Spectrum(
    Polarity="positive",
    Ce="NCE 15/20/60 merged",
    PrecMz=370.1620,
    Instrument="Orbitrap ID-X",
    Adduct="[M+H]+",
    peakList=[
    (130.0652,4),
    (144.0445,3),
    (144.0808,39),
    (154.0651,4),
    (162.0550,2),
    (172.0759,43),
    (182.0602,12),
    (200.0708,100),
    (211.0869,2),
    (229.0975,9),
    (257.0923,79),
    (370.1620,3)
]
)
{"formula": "C17H19N7O3", "smiles": "CC12CCC(=O)N1c1ccccc1C(=O)N2CC(=O)NCCn1ncnn1"}
